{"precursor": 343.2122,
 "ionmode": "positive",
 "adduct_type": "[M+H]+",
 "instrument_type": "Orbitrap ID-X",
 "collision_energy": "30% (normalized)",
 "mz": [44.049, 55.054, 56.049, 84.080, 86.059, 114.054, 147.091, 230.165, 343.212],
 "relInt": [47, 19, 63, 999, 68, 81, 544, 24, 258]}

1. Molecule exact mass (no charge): 342.2056
2. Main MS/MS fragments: 147.091 C9H11N2+; 114.054 C5H8NO2+; 86.059 C4H8NO+; 84.080 C5H10N+; 56.049 C3H6N+; 44.049 C2H6N+
3. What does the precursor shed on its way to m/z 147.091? C10H16N2O2
4. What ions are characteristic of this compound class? 84.080 = tetrahydropyridinium (piperidine type)
5. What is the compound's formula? C19H26N4O2
6. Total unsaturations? 9
7. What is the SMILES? CCc1nc2ccccc2n1C1CCN(C(=O)C(C)NC(C)=O)CC1
